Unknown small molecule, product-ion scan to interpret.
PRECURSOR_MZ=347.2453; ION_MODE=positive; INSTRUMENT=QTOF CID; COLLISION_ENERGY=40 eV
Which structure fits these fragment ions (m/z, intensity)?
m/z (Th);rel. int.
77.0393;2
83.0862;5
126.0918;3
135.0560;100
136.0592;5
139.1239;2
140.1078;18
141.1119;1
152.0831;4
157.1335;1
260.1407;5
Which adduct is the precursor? [M+H]+
Molecule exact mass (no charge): 346.2369
Product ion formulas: 260.1407 C14H18N3O2+; 152.0831 C7H10N3O+; 140.1078 C8H14NO+; 135.0560 C7H7N2O+; 126.0918 C7H12NO+; 83.0862 C6H11+
m/z 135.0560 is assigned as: C7H7N2O+
What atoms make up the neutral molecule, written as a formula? C19H30N4O2
functional_groups: amide; pyrazole
Tentative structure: CNC(=O)C1CCC(NC(=O)c2cc(C3CC3)n(C(C)(C)C)n2)CC1
What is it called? 1-tert-butyl-5-cyclopropyl-N-[4-(methylcarbamoyl)cyclohexyl]-1H-pyrazole-3-carboxamide
